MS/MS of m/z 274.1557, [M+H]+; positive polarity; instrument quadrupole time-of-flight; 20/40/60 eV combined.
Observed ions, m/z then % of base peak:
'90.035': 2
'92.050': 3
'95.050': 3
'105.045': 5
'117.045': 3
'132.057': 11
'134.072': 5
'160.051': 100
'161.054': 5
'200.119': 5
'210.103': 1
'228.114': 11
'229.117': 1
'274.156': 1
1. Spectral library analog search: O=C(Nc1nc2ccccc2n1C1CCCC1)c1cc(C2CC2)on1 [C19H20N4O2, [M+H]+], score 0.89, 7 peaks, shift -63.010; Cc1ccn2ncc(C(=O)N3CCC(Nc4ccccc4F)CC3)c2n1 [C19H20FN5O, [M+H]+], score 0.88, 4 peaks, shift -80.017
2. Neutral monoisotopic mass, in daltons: 273.1477
3. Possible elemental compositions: C15H19N3O2 (+2.6 ppm), C13H24NO3P (-3.5 ppm), C12H23ClF3N (+4.8 ppm); 13 CHNOPSFCl formulas within 10 ppm
4. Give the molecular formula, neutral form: C15H19N3O2
5. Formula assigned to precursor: C15H20N3O2+
6. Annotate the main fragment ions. 228.114 C13H14N3O+; 200.119 C12H14N3+; 160.051 C8H6N3O+; 134.072 C7H8N3+; 132.057 C7H6N3+; 95.050 C6H7O+
7. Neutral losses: C2H6O (ethanol) to 228.114
8. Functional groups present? amide; benzene ring; imidazole
9. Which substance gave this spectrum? N-(1H-1,3-benzodiazol-2-yl)-1-ethoxycyclopentane-1-carboxamide
10. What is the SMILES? CCOC1(C(=O)Nc2nc3ccccc3[nH]2)CCCC1
